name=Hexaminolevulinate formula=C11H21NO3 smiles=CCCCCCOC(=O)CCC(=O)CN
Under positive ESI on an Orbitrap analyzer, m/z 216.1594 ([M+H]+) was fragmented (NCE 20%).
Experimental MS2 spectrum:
86.0595 43%
114.0544 100%
115.0384 3%
132.0650 8%
216.1589 4%
